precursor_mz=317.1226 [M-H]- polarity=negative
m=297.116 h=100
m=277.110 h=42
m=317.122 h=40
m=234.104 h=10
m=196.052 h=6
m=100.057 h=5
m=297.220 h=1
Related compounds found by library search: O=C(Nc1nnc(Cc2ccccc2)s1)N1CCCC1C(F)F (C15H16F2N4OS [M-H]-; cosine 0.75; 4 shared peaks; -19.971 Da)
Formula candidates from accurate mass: C10H24ClFN4O2S (+2.0 ppm), C16H16F2N4O (+2.1 ppm), C16H19FN4S (-4.9 ppm), C9H13F3N10 (+6.9 ppm), C13H22F4O2S (+7.0 ppm); 48 CHNOPSFCl formulas within 10 ppm
Q: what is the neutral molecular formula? C16H16F2N4O
Unsaturation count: 10
Structure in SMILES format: O=C(Nc1cnc(-c2ccccc2)nc1)N1CCCC1C(F)F
MS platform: Bruker timsTOF Pro 2
Collision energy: 20 eV
Collision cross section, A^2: 175.6
